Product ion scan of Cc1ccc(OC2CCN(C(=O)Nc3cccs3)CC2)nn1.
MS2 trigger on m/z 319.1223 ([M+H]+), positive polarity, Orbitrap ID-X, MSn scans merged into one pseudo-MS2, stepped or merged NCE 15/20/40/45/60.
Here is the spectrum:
(55.054,0.23)|(56.049,0.23)|(67.054,0.73)
(68.979,0.17)|(84.081,0.47)|(110.006,0.35)
(110.060,0.68)|(126.001,0.10)|(138.001,1.00)
(153.012,0.31)|(162.974,0.09)|(167.027,0.37)
(209.074,0.86)|(291.090,0.53)|(319.121,0.32)
